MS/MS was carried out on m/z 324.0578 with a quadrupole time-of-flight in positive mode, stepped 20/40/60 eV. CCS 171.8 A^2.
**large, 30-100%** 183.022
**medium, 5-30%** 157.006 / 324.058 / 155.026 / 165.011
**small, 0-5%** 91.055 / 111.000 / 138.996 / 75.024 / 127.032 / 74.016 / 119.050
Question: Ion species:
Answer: [M+H]+
Question: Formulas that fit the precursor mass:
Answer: C6H16Cl2FN7OS (+2.2 ppm), C7H13F4N5OS2 (+2.3 ppm), C14H14ClN3O2S (+3.1 ppm), C8H16ClF2N3O4S (-4.0 ppm); 86 CHNOPSFCl formulas within 10 ppm
Question: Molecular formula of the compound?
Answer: C14H14ClN3O2S
Question: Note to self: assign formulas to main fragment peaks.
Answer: 155.026 C8H8ClO+; 111.000 C4H3N2S+; 91.055 C7H7+
Question: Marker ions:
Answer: 91.055 = benzyl/tropylium
Question: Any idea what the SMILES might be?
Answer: c1(Cl)cc(CSc2nc(C)cc(N)n2)cc2c1OCCO2
Question: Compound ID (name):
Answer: 2-{[(8-chloro-2,3-dihydro-1,4-benzodioxin-6-yl)methyl]sulfanyl}-6-methylpyrimidin-4-amine
